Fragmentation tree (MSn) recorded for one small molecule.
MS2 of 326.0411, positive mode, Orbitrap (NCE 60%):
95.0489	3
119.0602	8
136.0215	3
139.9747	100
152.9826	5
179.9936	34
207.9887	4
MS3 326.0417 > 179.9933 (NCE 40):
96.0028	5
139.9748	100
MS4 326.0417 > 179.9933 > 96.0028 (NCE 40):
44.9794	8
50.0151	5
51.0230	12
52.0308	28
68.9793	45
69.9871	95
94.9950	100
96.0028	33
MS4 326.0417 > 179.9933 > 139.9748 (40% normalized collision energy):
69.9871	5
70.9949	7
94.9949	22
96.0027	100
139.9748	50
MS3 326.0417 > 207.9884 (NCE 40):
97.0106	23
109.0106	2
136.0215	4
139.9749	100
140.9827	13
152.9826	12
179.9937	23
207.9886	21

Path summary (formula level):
C16H12N3OS2+ -(C8H6N2O)-> C8H6NS2+ -(C2H2N)-> C6H4S2+
{"adduct": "[M+H]+", "formula": "C16H11N3OS2", "smiles": "c1ccc(-c2noc(Cc3nc(-c4cccs4)cs3)n2)cc1"}
